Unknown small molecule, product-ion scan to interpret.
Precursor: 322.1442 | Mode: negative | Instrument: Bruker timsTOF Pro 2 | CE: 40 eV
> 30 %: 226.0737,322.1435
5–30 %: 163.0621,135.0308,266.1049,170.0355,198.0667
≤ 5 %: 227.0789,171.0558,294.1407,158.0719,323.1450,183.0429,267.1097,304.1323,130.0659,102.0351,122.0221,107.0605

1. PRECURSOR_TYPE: [M-H]-
2. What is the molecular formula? C16H17N7O
3. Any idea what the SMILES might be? Cn1cnc(-c2ccc(C(=O)Nc3nnc4n3CCCC4)cc2)n1
